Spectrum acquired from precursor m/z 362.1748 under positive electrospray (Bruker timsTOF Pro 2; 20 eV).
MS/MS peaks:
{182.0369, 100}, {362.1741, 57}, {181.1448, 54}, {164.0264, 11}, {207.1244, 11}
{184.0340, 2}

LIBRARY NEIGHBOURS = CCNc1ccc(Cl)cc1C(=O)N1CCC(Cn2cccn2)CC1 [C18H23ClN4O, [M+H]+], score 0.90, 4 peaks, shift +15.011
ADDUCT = [M+H]+
FORMULA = C18H24ClN5O
PRECURSOR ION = C18H25ClN5O+
SMILES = CCNc1ccc(Cl)cc1C(=O)N1CCC(c2n[nH]c(CC)n2)CC1
